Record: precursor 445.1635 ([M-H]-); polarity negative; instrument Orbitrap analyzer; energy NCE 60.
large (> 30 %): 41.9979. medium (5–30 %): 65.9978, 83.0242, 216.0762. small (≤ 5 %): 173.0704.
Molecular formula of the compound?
C23H22N6O4
Notes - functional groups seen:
benzene ring; pyrimidine
Predicted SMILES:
Nc1c(Cc2c(N)n(Cc3ccccc3)c(=O)[nH]c2=O)c(=O)[nH]c(=O)n1Cc1ccccc1
